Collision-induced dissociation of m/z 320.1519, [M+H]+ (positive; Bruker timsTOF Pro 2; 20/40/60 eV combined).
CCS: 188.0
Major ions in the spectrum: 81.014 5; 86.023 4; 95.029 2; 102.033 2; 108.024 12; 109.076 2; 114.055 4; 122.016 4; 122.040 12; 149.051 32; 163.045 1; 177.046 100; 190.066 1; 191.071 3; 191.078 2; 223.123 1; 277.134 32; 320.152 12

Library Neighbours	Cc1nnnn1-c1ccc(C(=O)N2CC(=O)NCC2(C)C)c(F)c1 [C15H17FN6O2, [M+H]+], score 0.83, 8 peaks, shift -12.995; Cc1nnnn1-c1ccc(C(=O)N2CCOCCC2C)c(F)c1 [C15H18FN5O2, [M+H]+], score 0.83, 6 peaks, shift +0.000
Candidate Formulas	C15H18FN5O2 (+0.5 ppm), C11H23F2NO7 (+1.1 ppm), C9H24Cl2FN7 (-2.5 ppm); 33 CHNOPSFCl formulas within 10 ppm
Formula	C15H18FN5O2
Precursor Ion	C15H19FN5O2+
Fragments	122.040 C7H5FN+, 114.055 C5H8NO2+, 108.024 C6H3FN+
Smiles	CCOC1CCN(C(=O)c2ccc(-n3nnnc3C)cc2F)C1
Name	1-{4-[(3S)-3-ethoxypyrrolidine-1-carbonyl]-3-fluorophenyl}-5-methyl-1H-1,2,3,4-tetrazole
